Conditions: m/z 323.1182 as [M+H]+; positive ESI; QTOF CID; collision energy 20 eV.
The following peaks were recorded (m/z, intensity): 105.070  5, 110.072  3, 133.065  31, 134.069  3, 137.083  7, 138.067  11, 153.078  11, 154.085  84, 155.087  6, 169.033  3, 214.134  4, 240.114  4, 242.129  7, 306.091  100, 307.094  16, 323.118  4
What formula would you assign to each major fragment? 306.091 C14H16N3O3S+; 153.078 C6H9N4O+; 138.067 C6H8N3O+. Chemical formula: C14H18N4O3S. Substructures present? amide; aniline nitrogen; sulfonamide; benzene ring; pyrazole. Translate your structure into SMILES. S(=O)(=O)(Nc1cn(CC)nc1C(N)=O)c1ccc(C)cc1C.
